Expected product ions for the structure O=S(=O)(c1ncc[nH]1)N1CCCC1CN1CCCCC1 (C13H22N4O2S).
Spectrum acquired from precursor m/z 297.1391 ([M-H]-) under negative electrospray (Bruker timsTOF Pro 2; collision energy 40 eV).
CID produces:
297.1370,0.56[C13H21N4O2S-]  130.9930,0.04[C3H3N2O2S-]  129.9840,1.00[C3H2N2O2S-]  82.0173,0.92  66.0227,0.12[C3H2N2-]
